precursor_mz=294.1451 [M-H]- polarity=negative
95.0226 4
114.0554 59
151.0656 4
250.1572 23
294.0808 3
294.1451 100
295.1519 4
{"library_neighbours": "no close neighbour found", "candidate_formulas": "C12H23F2N3OS (-2.1 ppm), C14H21N3O4 (-2.8 ppm), C7H18F5N7 (-6.8 ppm); 20 CHNOPSFCl formulas within 10 ppm", "formula": "C14H21N3O4", "neutral_losses": "CO2 (carbon dioxide) to 250.1572", "smiles": "CC(C)(C)c1noc(CCC(=O)N2CCC(C(=O)O)C2)n1", "instrument": "Bruker timsTOF Pro 2", "collision_energy": "stepped 20/40/60 eV", "ccs": "191.6"}
